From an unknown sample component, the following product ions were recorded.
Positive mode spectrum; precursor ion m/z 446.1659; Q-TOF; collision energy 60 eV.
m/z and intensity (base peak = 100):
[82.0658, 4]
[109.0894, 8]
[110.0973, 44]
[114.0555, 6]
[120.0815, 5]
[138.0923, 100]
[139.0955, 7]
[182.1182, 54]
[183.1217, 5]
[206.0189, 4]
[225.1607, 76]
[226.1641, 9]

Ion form [M+H]+; neutral M computed as 446.1659 - 1.0073 = 445.1586.
Q: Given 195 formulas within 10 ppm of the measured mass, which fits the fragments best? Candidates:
C14H24N9O6P -0.2 ppm, 100%
C15H23F4N5O6 +0.4 ppm, 100%
C21H24FN5O3S +0.5 ppm, 100%
C20H26ClF2N3O4 +1.4 ppm, 100%
Explained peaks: C20H26ClF2N3O4 ties C14H24N9O6P. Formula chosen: C20H26ClF2N3O4 (+1.4 ppm, RDBE 8).
Given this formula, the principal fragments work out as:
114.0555 C5H8NO2+, loss of C15H19ClF2N2O2
110.0973 C7H12N+, loss of C13H15ClF2N2O4
109.0894 C7H11N+, loss of C13H16ClF2N2O4
82.0658 C5H8N+, loss of C15H19ClF2N2O4
Parts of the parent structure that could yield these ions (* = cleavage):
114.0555 *C(=O)N1CCOCC1
110.0973 *C1CCN(C(*)C)CC1
109.0894 *C1CCN(C(*)C)CC1
82.0658 *C1CCN(*)CC1
Identified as N-[3-chloro-4-(difluoromethoxy)phenyl]-2-[4-(morpholine-4-carbonyl)piperidin-1-yl]propanamide (C20H26ClF2N3O4); SMILES: CC(C(=O)Nc1ccc(OC(F)F)c(Cl)c1)N1CCC(C(=O)N2CCOCC2)CC1
